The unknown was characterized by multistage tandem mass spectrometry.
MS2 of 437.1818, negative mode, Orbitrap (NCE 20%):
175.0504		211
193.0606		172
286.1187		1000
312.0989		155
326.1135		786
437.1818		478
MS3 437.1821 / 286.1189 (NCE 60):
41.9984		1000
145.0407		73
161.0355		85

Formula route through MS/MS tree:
C23H25N4O5-, minus C8H9NO2 gives C15H16N3O3-
Question: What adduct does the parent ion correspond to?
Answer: [M-H]-
Question: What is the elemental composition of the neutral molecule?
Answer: C23H26N4O5
Question: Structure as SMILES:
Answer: O=C(CCn1c(=O)c2ccccc2n(CC(=O)NC2CCCC2)c1=O)NCc1ccco1
